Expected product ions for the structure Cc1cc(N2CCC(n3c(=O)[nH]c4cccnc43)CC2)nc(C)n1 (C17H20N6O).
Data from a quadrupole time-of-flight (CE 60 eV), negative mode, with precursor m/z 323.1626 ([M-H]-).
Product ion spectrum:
91.030 = 4
107.025 = 15
122.072 = 4
131.049 = 2
132.057 = 4
133.028 = 15
134.037 = 100
144.056 = 2
146.072 = 3
Collision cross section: 188.2
